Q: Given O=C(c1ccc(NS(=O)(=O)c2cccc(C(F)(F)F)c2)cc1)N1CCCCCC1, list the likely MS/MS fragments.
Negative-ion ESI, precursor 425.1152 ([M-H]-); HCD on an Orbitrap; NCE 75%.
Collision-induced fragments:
217.1336: 100
161.0210: 21
235.0602: 18
361.1519: 15
92.0499: 8
145.0259: 8
236.0681: 8
216.1257: 6
301.1334: 5
234.0531: 5
238.0474: 5
299.0214: 4
